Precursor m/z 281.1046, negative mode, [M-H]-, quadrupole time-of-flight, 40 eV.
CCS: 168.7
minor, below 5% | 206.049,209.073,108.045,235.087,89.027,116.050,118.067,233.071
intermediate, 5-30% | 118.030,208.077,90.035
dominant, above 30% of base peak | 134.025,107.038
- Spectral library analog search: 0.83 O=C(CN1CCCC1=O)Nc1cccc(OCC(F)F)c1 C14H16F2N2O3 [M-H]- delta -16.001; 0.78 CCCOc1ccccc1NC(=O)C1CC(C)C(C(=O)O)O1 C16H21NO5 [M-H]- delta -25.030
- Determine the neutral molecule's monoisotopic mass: 282.1117
- Chemical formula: C15H14N4O2
- Proposed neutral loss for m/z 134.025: C8H9N3
- Deduced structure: c1cc(C(=O)Nc2ccccc2O)cc2nnn(CC)c12
- Proper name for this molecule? 1-ethyl-N-(2-hydroxyphenyl)-1H-1,2,3-benzotriazole-5-carboxamide
